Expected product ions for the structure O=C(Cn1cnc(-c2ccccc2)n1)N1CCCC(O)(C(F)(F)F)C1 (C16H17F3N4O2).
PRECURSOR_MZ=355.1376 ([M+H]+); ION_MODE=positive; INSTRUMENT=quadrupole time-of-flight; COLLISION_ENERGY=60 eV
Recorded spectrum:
- 80.050/26
- 81.058/16
- 103.036/18 <C5H5F2+>
- 104.050/37
- 124.038/25 <C4H5F3N+>
- 130.047/40
- 148.038/16 <C6H5F3N+>
- 150.053/72 <C6H7F3N+>
- 152.069/69 <C6H9F3N+>
- 164.069/23 <C7H9F3N+>
- 168.064/44 <C6H9F3NO+>
- 182.080/100 <C7H11F3NO+>
Collision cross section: 181.8
